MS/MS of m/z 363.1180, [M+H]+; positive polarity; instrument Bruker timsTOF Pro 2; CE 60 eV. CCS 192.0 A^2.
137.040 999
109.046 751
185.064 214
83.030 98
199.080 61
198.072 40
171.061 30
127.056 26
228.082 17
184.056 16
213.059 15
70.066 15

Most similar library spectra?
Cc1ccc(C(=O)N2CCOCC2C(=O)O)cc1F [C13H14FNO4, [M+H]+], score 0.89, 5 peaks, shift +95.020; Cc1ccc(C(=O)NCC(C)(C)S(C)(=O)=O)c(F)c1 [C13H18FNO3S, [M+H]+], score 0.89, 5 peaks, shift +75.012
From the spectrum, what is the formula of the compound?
C18H19FN2O3S
Which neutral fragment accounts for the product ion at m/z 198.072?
C5H11NO3S
Identify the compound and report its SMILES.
Cc1cc(C(=O)Nc2ccc(S(=O)(=O)N3CCCC3)cc2)ccc1F
